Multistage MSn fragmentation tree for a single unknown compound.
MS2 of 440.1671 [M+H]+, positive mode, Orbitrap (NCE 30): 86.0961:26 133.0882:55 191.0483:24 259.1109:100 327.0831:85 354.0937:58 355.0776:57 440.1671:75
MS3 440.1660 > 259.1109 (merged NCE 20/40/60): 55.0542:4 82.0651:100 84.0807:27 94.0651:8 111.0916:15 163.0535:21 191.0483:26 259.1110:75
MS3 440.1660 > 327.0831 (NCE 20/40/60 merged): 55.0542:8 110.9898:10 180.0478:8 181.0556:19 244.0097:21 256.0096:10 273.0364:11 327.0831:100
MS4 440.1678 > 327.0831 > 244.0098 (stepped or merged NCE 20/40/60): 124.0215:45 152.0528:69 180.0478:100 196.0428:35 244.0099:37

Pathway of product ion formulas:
C20H30N3O4S2+ -(C9H11NOS)-> C11H19N2O3S+
C20H30N3O4S2+ -(C6H11NO)-> C14H19N2O3S2+ -(C5H9N)-> C9H10NO3S2+
FORMULA	C20H29N3O4S2
NAME	N-CYCLOPENTYL-1-{[4-(PYRROLIDINE-1-CARBONYL)THIOPHEN-2-YL]SULFONYL}PIPERIDINE-4-CARBOXAMIDE
SMILES	O=C(NC1CCCC1)C1CCN(S(=O)(=O)c2cc(C(=O)N3CCCC3)cs2)CC1
